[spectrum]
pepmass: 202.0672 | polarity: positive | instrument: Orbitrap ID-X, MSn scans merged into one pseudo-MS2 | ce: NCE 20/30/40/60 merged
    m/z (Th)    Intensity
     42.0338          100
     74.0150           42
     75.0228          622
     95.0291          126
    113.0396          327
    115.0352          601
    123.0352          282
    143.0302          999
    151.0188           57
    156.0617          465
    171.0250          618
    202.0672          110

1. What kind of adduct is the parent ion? [M+H]+
2. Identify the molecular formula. C9H9F2NO2
3. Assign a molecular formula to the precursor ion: C9H10F2NO2+
4. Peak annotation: 171.0250 C8H5F2O2+, 156.0617 C8H8F2N+, 143.0302 C7H5F2O+, 115.0352 C6H5F2+, 75.0228 C6H3+
5. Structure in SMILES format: CNC(C(=O)O)c1ccc(F)cc1F
